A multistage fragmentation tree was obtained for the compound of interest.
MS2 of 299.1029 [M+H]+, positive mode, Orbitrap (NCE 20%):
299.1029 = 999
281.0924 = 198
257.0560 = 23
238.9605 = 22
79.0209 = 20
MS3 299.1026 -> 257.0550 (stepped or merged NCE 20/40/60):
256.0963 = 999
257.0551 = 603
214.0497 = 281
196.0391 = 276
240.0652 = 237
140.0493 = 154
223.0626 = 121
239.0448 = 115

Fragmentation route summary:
C16H15N2O4+ -(C3H6)-> C13H9N2O4+
FORMULA: C16H14N2O4
SMILES: CC(C)c1ccc2oc3nc(N)c(C(=O)O)cc3c(=O)c2c1
NAME: amlexanox
